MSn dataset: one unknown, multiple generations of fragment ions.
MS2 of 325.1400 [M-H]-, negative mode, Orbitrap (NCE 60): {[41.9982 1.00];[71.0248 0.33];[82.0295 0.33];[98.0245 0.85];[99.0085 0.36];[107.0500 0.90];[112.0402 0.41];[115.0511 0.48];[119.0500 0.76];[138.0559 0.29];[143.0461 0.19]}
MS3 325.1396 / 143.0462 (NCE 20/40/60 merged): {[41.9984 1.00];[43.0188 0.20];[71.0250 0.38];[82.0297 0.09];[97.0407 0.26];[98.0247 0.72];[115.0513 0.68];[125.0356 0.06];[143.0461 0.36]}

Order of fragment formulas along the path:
C15H21N2O6-, minus C10H14O3 gives C5H7N2O3-
1. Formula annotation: C15H22N2O6
2. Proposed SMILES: CC(NC(=O)C(N)CC(O)C(=O)O)C(O)C12CC1CC=CC2=O
